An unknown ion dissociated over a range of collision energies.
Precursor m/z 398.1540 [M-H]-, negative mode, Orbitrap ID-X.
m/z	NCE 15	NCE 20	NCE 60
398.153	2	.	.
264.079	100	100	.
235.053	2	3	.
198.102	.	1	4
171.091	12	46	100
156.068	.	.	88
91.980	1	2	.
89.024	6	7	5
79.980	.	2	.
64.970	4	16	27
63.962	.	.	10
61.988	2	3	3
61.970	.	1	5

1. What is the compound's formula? C21H25N3O3S
2. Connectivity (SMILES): COc1ccc(CCS(=O)(=O)NCCc2ccc(-c3ccnn3C)cc2)cc1
